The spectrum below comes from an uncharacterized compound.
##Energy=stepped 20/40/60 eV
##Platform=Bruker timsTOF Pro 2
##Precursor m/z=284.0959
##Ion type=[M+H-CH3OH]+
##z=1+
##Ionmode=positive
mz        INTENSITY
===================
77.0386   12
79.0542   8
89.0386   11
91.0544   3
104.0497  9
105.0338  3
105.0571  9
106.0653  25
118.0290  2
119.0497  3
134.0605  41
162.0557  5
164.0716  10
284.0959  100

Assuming [M+H-CH3OH]+, what neutral mass results? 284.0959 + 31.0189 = 315.1148 Da.
Mass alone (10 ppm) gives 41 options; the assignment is C14H21NO5S, error +2.5 ppm, RDBE 5.
Going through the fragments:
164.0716 C9H10NO2+, loss of C4H8O2S
134.0605 C8H8NO+, loss of C5H10O3S
106.0653 C7H8N+, loss of C6H10O4S
89.0386 C7H5+, loss of C6H13NO4S
77.0386 C6H5+, loss of C7H13NO4S; phenyl
Which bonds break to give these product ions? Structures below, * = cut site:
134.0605 *NCc1ccc(OC)c(*)c1
Confirmed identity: methyl 5-[(butane-1-sulfonamido)methyl]-2-methoxybenzoate, C14H21NO5S, CCCCS(=O)(=O)NCc1ccc(OC)c(C(=O)OC)c1
